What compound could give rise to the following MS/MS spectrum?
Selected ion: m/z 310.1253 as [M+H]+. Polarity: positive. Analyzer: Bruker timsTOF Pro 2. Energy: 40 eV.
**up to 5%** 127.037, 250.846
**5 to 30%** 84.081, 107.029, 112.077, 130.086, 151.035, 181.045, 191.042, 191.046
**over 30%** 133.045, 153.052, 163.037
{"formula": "C16H17F2NO3", "smiles": "O=C(O)C1CCN(C(=O)C2CC2c2ccc(F)cc2F)CC1"}
